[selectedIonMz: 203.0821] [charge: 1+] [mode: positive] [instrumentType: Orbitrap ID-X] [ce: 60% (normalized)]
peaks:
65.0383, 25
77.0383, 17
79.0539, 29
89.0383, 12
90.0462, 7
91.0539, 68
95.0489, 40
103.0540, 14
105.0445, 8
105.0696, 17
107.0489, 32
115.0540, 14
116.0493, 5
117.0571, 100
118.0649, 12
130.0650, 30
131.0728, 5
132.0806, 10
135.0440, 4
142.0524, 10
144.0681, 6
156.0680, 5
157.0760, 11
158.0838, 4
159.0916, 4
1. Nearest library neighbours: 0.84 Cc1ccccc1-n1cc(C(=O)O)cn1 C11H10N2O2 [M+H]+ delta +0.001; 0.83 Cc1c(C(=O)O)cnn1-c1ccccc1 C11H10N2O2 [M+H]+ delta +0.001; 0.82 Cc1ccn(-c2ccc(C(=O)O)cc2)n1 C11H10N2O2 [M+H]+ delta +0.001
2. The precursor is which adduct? [M+H]+
3. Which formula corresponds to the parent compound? C11H10N2O2
4. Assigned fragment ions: 107.0489 C7H7O+; 95.0489 C6H7O+; 91.0539 C7H7+; 79.0539 C6H7+; 77.0383 C6H5+
5. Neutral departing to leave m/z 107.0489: C4H4N2O
6. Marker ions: 77.0383 = phenyl
7. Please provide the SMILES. Cc1cc(C(=O)O)ccc1-n1cccn1
